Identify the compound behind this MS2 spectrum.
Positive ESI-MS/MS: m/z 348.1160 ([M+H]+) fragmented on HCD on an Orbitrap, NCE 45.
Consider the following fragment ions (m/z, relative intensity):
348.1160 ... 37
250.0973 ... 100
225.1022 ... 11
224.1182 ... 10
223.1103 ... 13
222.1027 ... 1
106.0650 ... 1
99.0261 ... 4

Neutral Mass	347.1092
Precursor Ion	C20H18N3OS+
Fragments	250.0973 C15H12N3O+; 224.1182 C14H14N3+; 223.1103 C14H13N3+; 99.0261 C5H7S+
Formula	C20H17N3OS
Rdbe	14
Groups	amide; benzene ring; thiophene; imidazole
Smiles	Cc1ccc2nc(-c3ccc(NC(=O)Cc4cccs4)cc3)[nH]c2c1
Name	N-[4-(5-methyl-1H-benzimidazol-2-yl)phenyl]-2-(2-thienyl)acetamide
